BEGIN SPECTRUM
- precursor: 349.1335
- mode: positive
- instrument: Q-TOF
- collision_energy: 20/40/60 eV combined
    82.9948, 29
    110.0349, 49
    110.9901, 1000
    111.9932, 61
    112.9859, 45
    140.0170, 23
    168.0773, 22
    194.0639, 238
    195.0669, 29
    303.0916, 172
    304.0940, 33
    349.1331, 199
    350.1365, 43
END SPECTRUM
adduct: [M+H]+
formula: C16H20N4O3S
smiles: C(C)OC(=O)c1c[nH]n(C2CCN(C(=O)c3cccs3)CC2)c1=N
